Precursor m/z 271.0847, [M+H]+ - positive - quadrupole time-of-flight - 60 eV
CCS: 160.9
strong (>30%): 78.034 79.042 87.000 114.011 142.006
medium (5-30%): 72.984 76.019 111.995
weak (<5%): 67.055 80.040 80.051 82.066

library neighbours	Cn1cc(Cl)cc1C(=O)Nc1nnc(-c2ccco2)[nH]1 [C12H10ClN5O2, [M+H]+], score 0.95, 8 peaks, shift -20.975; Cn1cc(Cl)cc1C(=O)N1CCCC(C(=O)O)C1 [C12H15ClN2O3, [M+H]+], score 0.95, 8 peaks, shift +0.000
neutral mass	270.0771
formula	C12H15ClN2O3
fragments	142.006 C6H5ClNO+, 114.011 C5H5ClN+, 111.995 C5H3ClN+, 80.051 C5H6N+, 79.042 C5H5N+, 78.034 C5H4N+, 76.019 C5H2N+
smiles	Cn1cc(Cl)cc1C(=O)N1CCC(C(=O)O)CC1
